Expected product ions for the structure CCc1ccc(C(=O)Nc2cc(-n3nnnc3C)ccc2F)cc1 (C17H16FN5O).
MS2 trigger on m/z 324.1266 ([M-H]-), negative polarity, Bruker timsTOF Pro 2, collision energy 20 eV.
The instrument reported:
146.0487 = 34.3 / 190.0430 = 2.8 / 233.1090 = 9.2 / 235.0880 = 2.3 / 248.1206 = 5.5 / 260.0826 = 2.3 / 261.0931 = 35.4 / 274.0979 = 2.3 / 275.1064 = 4.4 / 276.1144 = 92.6 / 296.1225 = 7.1 / 304.1211 = 100.0 / 324.1267 = 38.0
Ion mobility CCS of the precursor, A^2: 181.1
